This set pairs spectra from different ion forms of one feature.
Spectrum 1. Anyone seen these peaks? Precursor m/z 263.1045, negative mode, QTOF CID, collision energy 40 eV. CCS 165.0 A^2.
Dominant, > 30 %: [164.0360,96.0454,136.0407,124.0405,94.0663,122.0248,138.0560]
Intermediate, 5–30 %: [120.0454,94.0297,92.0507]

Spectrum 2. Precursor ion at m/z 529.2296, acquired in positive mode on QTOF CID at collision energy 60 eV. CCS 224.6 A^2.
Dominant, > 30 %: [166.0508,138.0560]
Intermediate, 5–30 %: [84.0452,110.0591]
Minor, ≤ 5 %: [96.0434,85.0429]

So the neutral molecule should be 264.1118 from 263.1045 as [M-H]-, 264.1112 from 529.2296 as [2M+H]+.
What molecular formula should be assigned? C13H16N2O4
Annotate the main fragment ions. from the [M-H]- precursor, 164.0360 C8H6NO3-, 136.0407 C7H6NO2-, 124.0405 C6H6NO2-, 96.0454 C5H6NO-, 94.0663 C6H8N-
Structure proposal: Cc1cc(O)cc(=O)n1CC(=O)NC1C2COCC21
